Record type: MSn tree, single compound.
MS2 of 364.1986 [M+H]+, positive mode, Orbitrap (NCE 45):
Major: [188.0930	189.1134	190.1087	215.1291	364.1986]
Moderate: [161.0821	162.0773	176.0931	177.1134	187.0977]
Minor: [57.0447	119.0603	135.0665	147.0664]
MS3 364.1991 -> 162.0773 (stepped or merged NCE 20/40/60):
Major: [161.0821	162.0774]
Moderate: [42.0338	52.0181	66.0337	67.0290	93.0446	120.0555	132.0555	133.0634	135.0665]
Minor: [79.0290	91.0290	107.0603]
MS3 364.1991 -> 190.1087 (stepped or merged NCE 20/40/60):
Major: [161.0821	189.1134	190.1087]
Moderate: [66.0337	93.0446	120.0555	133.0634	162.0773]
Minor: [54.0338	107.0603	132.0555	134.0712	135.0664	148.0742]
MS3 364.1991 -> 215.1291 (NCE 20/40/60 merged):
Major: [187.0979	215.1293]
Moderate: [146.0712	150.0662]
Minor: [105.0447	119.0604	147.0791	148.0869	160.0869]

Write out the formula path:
C18H22N9+ -(C11H14N4)-> C7H8N5+
C18H22N9+ -(C9H10N4)-> C9H12N5+
C18H22N9+ -(C6H7N5)-> C12H15N4+
FORMULA: C18H21N9
SMILES: Cc1cc2c(N3CCCN(c4ccc5nnc(C)n5n4)CC3)nccn2n1
